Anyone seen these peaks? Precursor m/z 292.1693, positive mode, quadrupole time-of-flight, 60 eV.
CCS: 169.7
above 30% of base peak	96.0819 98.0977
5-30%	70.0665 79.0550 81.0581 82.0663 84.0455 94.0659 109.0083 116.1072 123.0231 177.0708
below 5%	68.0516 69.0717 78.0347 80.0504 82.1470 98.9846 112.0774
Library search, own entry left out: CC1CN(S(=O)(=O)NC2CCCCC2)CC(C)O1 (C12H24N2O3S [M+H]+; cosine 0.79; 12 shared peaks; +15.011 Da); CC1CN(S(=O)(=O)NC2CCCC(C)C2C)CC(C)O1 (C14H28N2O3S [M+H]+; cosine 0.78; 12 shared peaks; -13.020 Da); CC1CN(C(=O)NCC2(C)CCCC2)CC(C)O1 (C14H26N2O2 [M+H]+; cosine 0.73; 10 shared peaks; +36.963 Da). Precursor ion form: [M+H]+. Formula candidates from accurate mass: C12H25N3O3S (+1.2 ppm), C12H23ClFN5 (-2.0 ppm), C14H26ClNO3 (+6.5 ppm), C14H23F2NO3 (-8.8 ppm); 14 CHNOPSFCl formulas within 10 ppm. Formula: C12H25N3O3S. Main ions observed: 177.0708 C6H13N2O2S+; 116.1072 C6H14NO+; 98.0977 C6H12N+; 96.0819 C6H10N+; 94.0659 C6H8N+; 84.0455 C4H6NO+; 82.0663 C5H8N+; 79.0550 C6H7+. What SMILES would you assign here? C1C(N)CCN(S(=O)(=O)N2CC(C)OC(C)C2)C1C.
